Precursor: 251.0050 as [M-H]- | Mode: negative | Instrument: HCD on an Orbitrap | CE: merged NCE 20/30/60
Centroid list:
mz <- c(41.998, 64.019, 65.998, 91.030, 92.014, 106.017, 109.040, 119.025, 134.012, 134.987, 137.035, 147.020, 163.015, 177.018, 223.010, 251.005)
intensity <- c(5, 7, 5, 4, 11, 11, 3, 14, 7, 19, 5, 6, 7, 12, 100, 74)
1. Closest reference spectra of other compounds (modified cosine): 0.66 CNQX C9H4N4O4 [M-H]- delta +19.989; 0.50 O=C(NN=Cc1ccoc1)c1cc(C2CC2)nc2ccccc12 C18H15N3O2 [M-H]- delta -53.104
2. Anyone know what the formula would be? C8H4N4O6
3. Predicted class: Benzodiazines
4. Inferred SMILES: O=c1[nH]c2cc([N+](=O)[O-])c([N+](=O)[O-])cc2[nH]c1=O
5. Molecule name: dnqx
